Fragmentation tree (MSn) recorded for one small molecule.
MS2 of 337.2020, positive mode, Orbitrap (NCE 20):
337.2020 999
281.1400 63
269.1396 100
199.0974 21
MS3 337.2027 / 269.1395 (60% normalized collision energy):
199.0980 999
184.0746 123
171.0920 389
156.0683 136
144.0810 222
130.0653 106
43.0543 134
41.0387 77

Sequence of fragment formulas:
C20H25N4O+, minus C5H8 gives C15H17N4O+
ADDUCT	[M+H]+
FORMULA	C20H24N4O
CLASS	Organoheterocyclic compounds > Quinolines and derivatives > Aminoquinolines and derivatives
SMILES	CCCc1nc(-c2cc3ccc(C)cc3nc2NC2CCCC2)no1
